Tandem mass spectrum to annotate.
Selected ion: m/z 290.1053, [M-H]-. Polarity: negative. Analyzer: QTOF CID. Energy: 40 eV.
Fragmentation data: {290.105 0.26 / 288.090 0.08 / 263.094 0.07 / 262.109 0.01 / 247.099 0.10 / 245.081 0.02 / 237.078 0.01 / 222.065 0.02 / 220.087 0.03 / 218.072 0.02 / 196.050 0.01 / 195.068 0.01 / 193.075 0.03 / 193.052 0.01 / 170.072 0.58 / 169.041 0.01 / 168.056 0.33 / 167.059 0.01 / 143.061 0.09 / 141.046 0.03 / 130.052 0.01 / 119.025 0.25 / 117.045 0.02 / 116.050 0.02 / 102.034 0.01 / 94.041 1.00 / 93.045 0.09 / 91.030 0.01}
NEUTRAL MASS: 291.1120
PRECURSOR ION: C16H12N5O-
FRAGMENTS: 170.072 C10H8N3-, 168.056 C10H6N3-, 119.025 C6H3N2O-, 94.041 C4H4N3-, 93.045 C5H5N2-
FORMULA: C16H13N5O
RDBE: 13
GROUPS: amide; aniline nitrogen; benzene ring; pyridine
SMILES: O=C(Nc1ccncc1)c1cccc(Nc2cnccn2)c1
